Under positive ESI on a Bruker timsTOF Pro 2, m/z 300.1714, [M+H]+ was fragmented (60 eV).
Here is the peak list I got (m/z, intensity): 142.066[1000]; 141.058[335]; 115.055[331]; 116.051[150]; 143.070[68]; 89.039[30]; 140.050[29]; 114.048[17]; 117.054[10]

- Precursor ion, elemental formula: C17H22N3O2+
- Dominant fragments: 142.066 C10H8N+, 141.058 C10H7N+
- Composition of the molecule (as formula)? C17H21N3O2
- Which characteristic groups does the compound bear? amide; methoxy; tertiary amine; benzene ring; pyridine; piperazine
- SMILES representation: COCC(=O)N1CCN(Cc2cccc3cccnc23)CC1
